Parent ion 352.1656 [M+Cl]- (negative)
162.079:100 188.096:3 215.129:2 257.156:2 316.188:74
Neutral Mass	317.1964
Formula	C15H23N7O
Fragments	316.188 C15H22N7O-; 162.079 C7H8N5-
Neutral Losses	ClH (hydrogen chloride) to 316.188
Name	2-[4-({5-ethyl-[1,2,4]triazolo[1,5-a]pyrimidin-7-yl}amino)piperidin-1-yl]-N-methylacetamide
Smiles	CCc1cc(NC2CCN(CC(=O)NC)CC2)n2ncnc2n1
Instrument	Bruker timsTOF Pro 2
Collision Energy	40 eV
Ccs	188.4
